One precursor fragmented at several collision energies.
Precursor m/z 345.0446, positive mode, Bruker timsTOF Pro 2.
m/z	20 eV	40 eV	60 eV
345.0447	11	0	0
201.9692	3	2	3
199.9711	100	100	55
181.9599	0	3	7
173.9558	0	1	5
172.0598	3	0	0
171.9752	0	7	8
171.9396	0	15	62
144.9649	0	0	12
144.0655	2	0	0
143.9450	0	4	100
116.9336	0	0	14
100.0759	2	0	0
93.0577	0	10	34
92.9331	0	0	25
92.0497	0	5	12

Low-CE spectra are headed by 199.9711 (C7H7BrNO+); high-CE spectra are headed by 143.9450 (C4H3BrN+).
Question: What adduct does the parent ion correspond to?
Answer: [M+H]+
Question: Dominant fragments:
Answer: 199.9711 C7H7BrNO+, 171.9396 C5H3BrNO+, 143.9450 C4H3BrN+, 93.0577 C6H7N+, 92.0497 C6H6N+
Question: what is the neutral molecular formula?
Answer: C13H17BrN2O4
Question: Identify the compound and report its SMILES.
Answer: CCn1cc(Br)cc1C(=O)N1CCC(OC)(C(=O)O)C1
